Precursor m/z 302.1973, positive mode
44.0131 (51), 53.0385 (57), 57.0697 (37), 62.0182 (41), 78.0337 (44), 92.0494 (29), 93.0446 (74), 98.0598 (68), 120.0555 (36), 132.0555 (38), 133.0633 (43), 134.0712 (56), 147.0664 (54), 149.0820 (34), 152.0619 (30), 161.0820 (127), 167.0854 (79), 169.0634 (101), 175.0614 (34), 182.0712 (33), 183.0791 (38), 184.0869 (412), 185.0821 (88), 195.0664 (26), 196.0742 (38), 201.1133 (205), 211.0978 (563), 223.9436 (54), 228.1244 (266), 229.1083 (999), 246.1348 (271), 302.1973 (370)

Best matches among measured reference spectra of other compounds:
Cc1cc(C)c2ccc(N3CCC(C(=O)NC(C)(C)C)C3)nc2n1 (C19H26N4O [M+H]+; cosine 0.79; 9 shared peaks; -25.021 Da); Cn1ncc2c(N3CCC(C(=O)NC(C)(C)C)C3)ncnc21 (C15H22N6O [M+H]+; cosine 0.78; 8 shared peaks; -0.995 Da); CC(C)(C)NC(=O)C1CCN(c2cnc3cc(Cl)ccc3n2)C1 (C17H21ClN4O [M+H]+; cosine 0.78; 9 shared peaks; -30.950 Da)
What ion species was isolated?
[M+H]+
Mass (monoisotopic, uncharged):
301.1903
What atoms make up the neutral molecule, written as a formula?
C16H23N5O
Identify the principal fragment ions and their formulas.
229.1083 C12H13N4O+, 211.0978 C12H11N4+, 184.0869 C11H10N3+
Top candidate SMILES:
Cn1c(N2CCC(C(=O)NC(C)(C)C)C2)nc2cccnc21
Instrument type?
Orbitrap ID-X, MSn scans merged into one pseudo-MS2
Energy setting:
merged NCE 20/40/45/60
